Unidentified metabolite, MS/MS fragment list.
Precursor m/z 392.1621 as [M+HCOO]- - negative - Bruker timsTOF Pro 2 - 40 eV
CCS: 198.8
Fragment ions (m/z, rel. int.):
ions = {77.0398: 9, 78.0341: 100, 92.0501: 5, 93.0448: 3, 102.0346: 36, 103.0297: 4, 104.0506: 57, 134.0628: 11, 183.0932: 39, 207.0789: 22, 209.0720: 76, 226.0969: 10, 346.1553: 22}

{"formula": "C21H21N3O2", "smiles": "O=C(NC1CCCc2occc21)NC(c1ccccc1)c1ccncc1"}
